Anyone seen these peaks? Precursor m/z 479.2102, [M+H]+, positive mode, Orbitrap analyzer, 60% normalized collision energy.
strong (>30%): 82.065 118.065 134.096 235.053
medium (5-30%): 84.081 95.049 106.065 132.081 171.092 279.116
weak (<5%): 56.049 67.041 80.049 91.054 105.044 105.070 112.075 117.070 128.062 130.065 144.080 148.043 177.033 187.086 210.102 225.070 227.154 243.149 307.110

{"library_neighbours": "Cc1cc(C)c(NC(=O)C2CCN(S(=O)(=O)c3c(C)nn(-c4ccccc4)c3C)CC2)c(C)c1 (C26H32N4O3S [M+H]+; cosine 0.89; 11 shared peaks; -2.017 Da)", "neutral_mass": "478.2039", "formula": "C26H30N4O3S", "fragments": "235.053 C11H11N2O2S+; 171.092 C11H11N2+; 134.096 C9H12N+; 132.081 C9H10N+; 118.065 C8H8N+; 106.065 C7H8N+; 84.081 C5H10N+; 82.065 C5H8N+", "diagnostic_ions": "84.081 = tetrahydropyridinium (piperidine type)", "rdbe": "14", "groups": "amide, sulfonamide, benzene ring, piperidine, pyrazole", "name": "2-{1-[(3,5-DIMETHYL-1-PHENYL-1H-PYRAZOL-4-YL)SULFONYL]PIPERIDINE-4-CARBONYL}-1,2,3,4-TETRAHYDROISOQUINOLINE", "smiles": "Cc1nn(-c2ccccc2)c(C)c1S(=O)(=O)N1CCC(C(=O)N2CCc3ccccc3C2)CC1"}
